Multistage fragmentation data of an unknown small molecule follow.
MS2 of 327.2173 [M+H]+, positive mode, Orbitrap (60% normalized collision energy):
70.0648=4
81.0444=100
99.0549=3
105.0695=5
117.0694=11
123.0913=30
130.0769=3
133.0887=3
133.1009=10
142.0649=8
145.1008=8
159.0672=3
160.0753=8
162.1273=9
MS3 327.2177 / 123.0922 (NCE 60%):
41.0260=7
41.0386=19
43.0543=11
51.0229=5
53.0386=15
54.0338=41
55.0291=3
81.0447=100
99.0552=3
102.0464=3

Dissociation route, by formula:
C19H27N4O+, minus C12H16N2O gives C7H11N2+
Anyone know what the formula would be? C19H26N4O. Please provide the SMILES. CCc1ccc2c(c1)CCN(C(=O)NCc1ccn(C(C)C)n1)C2.
